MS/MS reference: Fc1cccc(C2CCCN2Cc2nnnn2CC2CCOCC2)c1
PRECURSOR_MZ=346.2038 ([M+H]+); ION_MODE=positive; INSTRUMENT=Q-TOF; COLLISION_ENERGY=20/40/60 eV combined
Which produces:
high [> 30 %]: 149.077	178.104 | mid [5–30 %]: 109.045 | low [≤ 5 %]: 129.070	134.053	147.061	161.077
Ion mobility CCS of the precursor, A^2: 183.7
